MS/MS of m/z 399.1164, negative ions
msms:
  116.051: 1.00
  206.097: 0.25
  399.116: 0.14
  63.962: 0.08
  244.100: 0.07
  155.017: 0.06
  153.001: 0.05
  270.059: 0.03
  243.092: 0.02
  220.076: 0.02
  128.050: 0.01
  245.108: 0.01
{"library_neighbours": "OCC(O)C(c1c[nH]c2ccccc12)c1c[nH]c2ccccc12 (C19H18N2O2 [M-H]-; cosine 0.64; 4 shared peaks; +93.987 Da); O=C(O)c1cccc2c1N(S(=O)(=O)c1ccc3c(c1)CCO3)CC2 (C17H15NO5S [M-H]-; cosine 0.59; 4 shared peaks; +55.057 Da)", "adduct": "[M-H]-", "formula": "C24H20N2O2S", "fragments": "244.100 C17H12N2-, 206.097 C15H12N-, 155.017 C7H7O2S-, 116.051 C8H6N-, 63.962 O2S-", "rdbe": "16", "groups": "sulfonamide, benzene ring, indole", "smiles": "O=S(=O)(Cc1ccccc1)N1C=Cc2ccccc2C1c1c[nH]c2ccccc12", "name": "IBR2", "instrument": "Orbitrap ID-X", "collision_energy": "NCE 20%"}
